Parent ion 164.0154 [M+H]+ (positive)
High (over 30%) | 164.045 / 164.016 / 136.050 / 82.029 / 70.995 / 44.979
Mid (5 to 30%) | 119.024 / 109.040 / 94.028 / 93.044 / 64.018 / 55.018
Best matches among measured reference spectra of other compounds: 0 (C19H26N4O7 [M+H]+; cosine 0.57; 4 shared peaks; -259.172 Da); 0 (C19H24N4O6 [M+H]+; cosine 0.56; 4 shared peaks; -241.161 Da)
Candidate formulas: C5H3F2NO3 (+0.1 ppm)
Candidate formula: C5H3F2NO3
Best-matching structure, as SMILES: n1coc(C(=O)O)c1C(F)F
Instrument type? Orbitrap ID-X, MSn scans merged into one pseudo-MS2
Energy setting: NCE 20/40/45/60 merged
